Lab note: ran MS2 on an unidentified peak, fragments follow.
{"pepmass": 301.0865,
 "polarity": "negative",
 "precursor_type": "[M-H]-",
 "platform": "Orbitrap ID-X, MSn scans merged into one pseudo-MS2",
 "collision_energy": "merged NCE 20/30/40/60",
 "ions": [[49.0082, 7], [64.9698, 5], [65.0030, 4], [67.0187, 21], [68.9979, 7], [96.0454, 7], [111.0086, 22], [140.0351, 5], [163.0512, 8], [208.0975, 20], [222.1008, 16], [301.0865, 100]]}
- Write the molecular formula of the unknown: C12H18N2O5S
- What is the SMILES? CCC1COCCN1C(=O)c1coc(S(=O)(=O)NC)c1
